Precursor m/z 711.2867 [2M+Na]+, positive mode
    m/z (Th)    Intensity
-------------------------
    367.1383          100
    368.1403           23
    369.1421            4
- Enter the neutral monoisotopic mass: 344.1485
- Which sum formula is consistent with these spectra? C17H20N4O4
- Which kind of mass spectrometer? Bruker timsTOF Pro 2
- Collision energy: 40 eV
- CCS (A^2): 272.8
